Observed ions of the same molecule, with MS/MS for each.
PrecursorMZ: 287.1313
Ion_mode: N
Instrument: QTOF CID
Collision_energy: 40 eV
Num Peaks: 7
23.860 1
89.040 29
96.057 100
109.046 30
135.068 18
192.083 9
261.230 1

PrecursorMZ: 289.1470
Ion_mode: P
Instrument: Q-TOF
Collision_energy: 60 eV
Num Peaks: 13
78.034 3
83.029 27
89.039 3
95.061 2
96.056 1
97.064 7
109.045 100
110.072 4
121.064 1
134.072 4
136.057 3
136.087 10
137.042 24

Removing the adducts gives 288.1386 from 287.1313 as [M-H]-, 288.1397 from 289.1470 as [M+H]+.
Question: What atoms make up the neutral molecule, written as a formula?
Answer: C15H17FN4O
Question: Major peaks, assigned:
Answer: from the [M+H]+ precursor, 137.042 C8H6FO+, 136.087 C7H10N3+, 134.072 C7H8N3+, 110.072 C5H8N3+, 109.045 C7H6F+
Question: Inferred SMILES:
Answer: Cc1ccc(C(=O)NC2CCc3nnc(C)n3C2)cc1F
